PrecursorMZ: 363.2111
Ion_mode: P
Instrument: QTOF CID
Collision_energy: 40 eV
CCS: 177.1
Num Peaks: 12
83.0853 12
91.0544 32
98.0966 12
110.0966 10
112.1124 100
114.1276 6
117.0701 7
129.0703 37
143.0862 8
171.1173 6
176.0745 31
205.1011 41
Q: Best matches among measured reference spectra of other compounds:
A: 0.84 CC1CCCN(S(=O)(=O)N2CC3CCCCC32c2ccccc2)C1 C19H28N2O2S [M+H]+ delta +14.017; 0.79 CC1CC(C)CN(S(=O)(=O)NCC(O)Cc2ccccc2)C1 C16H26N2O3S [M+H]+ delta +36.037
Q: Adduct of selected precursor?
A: [M+H]+
Q: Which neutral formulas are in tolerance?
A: C25H27FO (-2.1 ppm), C20H30N2O2S (+2.8 ppm), C13H30F3N4O2P (-5.6 ppm); 42 CHNOPSFCl formulas within 10 ppm
Q: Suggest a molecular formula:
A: C20H30N2O2S
Q: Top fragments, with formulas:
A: 129.0703 C10H9+; 112.1124 C7H14N+; 91.0544 C7H7+
Q: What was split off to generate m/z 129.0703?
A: C10H22N2O2S
Q: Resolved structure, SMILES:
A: CC1CC(C)CN(S(=O)(=O)N2CC3CCCCC32c2ccccc2)C1
